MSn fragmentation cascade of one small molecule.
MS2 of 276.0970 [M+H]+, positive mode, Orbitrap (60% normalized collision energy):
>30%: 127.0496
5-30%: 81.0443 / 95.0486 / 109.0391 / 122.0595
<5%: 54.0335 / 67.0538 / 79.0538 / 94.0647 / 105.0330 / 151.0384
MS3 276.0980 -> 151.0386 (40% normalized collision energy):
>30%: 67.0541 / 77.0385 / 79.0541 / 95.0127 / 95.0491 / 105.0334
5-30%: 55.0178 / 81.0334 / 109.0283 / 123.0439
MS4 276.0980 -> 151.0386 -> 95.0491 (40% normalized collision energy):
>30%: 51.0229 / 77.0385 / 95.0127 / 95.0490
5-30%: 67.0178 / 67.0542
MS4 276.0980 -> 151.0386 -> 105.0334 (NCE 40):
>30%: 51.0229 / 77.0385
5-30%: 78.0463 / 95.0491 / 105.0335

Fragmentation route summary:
C13H14N3O4+ -(C5H7N3O)-> C8H7O3+ -(C2O2)-> C6H7O+
C13H14N3O4+ -(C5H7N3O)-> C8H7O3+ -(CH2O2)-> C7H5O+
- Which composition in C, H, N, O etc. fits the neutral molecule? C13H13N3O4
- Give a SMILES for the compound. Cc1ncc(C(=O)N2CCc3occc3C2C(=O)O)[nH]1
- Common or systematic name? 5-(2-methyl-1H-imidazole-4-carbonyl)-4H,5H,6H,7H-furo[3,2-c]pyridine-4-carboxylic acid
